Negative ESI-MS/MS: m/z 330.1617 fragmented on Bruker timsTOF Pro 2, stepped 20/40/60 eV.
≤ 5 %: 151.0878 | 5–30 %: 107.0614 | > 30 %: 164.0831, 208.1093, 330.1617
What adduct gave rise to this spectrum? [M-H]-
From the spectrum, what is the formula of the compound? C18H22FN3O2
Report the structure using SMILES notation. CC1Cc2c(C(=O)N(C)CCc3ccc(F)cc3)n[nH]c2C(C)O1
